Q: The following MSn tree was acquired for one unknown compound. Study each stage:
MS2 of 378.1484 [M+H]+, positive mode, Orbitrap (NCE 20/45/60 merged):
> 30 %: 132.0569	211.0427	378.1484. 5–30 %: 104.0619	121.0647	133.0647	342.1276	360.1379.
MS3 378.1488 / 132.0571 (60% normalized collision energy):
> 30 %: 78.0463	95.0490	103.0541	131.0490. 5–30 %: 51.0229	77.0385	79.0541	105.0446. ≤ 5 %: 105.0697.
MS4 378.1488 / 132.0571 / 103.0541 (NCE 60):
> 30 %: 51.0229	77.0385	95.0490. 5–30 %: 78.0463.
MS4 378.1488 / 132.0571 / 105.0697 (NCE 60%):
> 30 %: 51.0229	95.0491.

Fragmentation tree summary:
C18H24N3O4S+, minus C9H16N3O3S gives C9H8O+, minus CHO gives C8H7+
Question: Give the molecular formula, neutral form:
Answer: C18H23N3O4S
Question: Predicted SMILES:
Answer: CCc1ccc(S(C)(=O)=O)cc1C(=O)Nc1cc(C2CCOCC2)[nH]n1
